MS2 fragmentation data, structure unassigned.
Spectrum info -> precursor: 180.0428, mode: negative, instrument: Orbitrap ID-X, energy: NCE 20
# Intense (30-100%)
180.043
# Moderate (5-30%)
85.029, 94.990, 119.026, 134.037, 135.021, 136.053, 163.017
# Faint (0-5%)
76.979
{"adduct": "[M-H]-", "formula": "C5H12NO4P", "smiles": "CP(=O)(O)CCC(N)C(=O)O", "name": "Phosphinothricin", "reported_from": "Streptomyces hygroscopicus, Streptomyces viridochromogenes"}
